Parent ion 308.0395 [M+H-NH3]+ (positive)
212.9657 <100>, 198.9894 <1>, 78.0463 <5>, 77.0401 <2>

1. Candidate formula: C13H17BrN4O
2. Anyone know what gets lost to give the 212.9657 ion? C6H9N
3. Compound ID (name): N-{1-aminospiro[2.3]hexan-5-yl}-3-bromo-4H,5H,6H-pyrrolo[1,2-b]pyrazole-2-carboxamide
4. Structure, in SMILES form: C1C(N)C12CC(NC(=O)c1nn3c(c1Br)CCC3)C2
5. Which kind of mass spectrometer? Bruker timsTOF Pro 2
6. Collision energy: 40 eV
7. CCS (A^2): 157.7
